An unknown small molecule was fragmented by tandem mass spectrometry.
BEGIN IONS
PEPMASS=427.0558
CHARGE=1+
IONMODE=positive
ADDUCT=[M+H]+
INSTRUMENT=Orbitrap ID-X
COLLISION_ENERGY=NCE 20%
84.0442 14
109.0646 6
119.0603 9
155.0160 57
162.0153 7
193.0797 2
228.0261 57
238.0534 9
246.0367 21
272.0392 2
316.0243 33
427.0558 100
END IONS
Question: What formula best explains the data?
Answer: C16H18N4O4S3
Question: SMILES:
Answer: CCSc1nnc(NC(=O)C2CCC(=O)N2S(=O)(=O)c2ccc(C)cc2)s1
Question: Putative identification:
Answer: N-[5-(ETHYLSULFANYL)-1,3,4-THIADIAZOL-2-YL]-1-(4-METHYLBENZENESULFONYL)-5-OXOPYRROLIDINE-2-CARBOXAMIDE
